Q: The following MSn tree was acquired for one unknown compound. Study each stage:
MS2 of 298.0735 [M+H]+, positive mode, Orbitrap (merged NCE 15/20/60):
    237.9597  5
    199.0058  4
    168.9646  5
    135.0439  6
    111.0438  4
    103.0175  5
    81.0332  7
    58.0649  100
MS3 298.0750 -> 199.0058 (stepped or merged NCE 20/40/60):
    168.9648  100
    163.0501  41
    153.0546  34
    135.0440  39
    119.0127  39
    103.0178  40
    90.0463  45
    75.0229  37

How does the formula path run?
C13H16NO5S+ -(C5H9NO)-> C8H7O4S+
Which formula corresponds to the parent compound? C13H15NO5S. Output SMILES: COC(=O)c1ccc(S(=O)(=O)CC(=O)NC2CC2)cc1.
